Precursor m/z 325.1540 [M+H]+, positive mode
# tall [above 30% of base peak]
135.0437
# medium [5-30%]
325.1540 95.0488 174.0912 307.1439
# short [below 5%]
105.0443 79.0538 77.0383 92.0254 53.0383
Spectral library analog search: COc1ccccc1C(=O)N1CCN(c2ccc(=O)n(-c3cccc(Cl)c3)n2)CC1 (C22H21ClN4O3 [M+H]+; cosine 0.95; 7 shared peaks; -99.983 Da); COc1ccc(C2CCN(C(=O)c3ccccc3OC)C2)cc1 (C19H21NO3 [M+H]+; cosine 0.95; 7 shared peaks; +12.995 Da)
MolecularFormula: C19H20N2O3
Which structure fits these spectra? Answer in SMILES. COc1ccccc1C(=O)NC1CCN(c2ccc(C)cc2)C1=O
Substance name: 2-methoxy-N-[1-(4-methylphenyl)-2-oxopyrrolidin-3-yl]benzamide
Which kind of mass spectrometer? Orbitrap ID-X
Which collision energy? NCE 20/30/60 merged
